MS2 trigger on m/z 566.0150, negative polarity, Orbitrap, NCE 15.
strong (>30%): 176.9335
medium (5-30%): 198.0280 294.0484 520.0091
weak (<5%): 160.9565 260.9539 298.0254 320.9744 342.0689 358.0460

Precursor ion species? [M+HCOO]-. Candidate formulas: C15H12ClF3N9O3PS (+1.1 ppm), C21H14Cl2F5N3OS (+2.5 ppm), C20H16Cl2F3N3O4S (-4.4 ppm), C18H10Cl2F5N7O2 (-4.8 ppm); 279 CHNOPSFCl formulas within 5 ppm. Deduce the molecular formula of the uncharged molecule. C20H16Cl2F3N3O4S. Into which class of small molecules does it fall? Azoles / Triazoles. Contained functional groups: alcohol, thioether, benzene ring, aryl fluoride, aryl chloride. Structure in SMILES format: OCC1OC(Sc2ccc(Cl)c(Cl)c2)C(O)C(n2cc(-c3cc(F)c(F)c(F)c3)nn2)C1O.
